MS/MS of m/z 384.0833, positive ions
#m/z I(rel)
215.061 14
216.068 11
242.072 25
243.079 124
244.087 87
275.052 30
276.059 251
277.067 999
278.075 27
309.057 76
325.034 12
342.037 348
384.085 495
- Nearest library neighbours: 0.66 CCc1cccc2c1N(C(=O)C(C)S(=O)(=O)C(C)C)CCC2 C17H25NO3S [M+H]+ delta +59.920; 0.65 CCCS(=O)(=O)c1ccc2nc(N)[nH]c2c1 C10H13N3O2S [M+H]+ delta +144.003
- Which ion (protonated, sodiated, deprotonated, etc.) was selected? [M+H]+
- Calc. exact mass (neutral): 383.0762
- Molecular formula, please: C19H17N3O2S2
- Assign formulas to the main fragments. 342.037 C16H12N3O2S2+; 276.059 C16H10N3S+
- Calc. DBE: 13
- Best-matching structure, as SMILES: CC(C)S(=O)(=O)c1ccc2nccc(Nc3ccc4scnc4c3)c2c1
- Which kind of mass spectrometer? Orbitrap ID-X, MSn scans merged into one pseudo-MS2
- Collision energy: merged NCE 20/40/45/60
